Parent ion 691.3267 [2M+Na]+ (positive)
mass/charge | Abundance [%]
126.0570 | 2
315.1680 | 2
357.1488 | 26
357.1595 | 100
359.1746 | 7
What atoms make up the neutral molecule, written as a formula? C18H23FN2O3
Any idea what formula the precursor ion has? C36H46F2N4NaO6+
What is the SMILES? CN1CC(C(=O)NCC2(c3cccc(F)c3)CCOCC2)CC1=O
Instrument: Bruker timsTOF Pro 2
Collision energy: 60 eV
CCS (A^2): 258.1
